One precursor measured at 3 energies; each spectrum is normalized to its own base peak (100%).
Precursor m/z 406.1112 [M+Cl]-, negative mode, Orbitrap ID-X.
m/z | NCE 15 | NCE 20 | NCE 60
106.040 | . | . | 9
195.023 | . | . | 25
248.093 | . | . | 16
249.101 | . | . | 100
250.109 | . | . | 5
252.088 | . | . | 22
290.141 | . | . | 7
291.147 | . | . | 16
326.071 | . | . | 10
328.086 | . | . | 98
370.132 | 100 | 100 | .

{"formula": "C18H21N5O2S", "smiles": "Cc1ncc(-c2ccnc(Nc3ccc(S(C)(=O)=O)cc3)n2)n1C(C)C"}
